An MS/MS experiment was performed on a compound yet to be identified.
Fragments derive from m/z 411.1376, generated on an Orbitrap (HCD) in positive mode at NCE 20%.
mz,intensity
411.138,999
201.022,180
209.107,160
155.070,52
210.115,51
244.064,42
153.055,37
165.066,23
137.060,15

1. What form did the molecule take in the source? [M+H]+
2. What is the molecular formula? C22H22N2O4S
3. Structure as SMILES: COc1ccc(S(=O)(=O)N2CCN=C2Cc2cccc3ccccc23)cc1OC
4. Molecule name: 1-[(3,4-dimethoxyphenyl)sulfonyl]-2-(naphthylmethyl)-2-imidazoline
